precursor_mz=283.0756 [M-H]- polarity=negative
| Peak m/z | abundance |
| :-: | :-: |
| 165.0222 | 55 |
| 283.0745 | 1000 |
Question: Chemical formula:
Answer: C15H13ClN4
Question: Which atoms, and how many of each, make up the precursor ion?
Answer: C15H12ClN4-
Question: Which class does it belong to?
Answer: Organoheterocyclic compounds > Diazanaphthalenes > Benzodiazines
Question: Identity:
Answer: RPW-24
Question: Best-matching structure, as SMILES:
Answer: Cc1ccc(Nc2nc(N)c3ccccc3n2)cc1Cl
Question: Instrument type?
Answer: Orbitrap ID-X
Question: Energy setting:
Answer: 20% (normalized)
